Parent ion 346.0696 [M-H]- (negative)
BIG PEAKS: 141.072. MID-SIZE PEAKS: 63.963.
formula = C16H17N3O2S2
smiles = c12ccccc1cccc2CS(=O)(=O)c1nnc(NCCC)s1
instrument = Bruker timsTOF Pro 2
collision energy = 60 eV
ccs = 178.0
